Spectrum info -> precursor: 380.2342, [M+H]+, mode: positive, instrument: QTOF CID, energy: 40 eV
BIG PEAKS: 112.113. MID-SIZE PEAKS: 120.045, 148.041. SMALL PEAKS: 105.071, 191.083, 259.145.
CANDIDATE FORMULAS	C23H29N3O2 (+2.5 ppm), C18H27F2N7 (-7.1 ppm), C11H26F5N9 (+10.0 ppm); 35 CHNOPSFCl formulas within 10 ppm
FORMULA	C23H29N3O2
RDBE	11
GROUPS	amide; tertiary amine; benzene ring
SMILES	Cc1ccc(CNC(=O)c2ccccc2NC(=O)CN(C)C2CCCC2)cc1
NAME	2-{2-[cyclopentyl(methyl)amino]acetamido}-N-[(4-methylphenyl)methyl]benzamide
